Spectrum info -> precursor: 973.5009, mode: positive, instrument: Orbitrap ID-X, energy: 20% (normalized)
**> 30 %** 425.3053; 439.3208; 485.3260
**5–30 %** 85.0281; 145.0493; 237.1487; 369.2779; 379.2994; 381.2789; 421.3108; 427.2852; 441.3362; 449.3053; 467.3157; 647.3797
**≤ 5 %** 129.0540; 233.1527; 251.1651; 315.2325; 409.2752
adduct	[M+H]+
formula	C48H76O20
np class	Terpenoids > Triterpenoids
groups	carboxylic acid; ester; alcohol; glycoside; steroid-type tetracycle
smiles	C=C(C)C1CCC2(C(=O)OC3OC(COC4OC(CO)C(OC5OC(C)C(O)C(O)C5O)C(O)C4O)C(O)C(O)C3O)CCC3(C)C(CC(O)C4C5(C)C(CC(=O)O)OC(C)(C)C5CCC43C)C12
name	Isochiisanoside
main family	Araliaceae
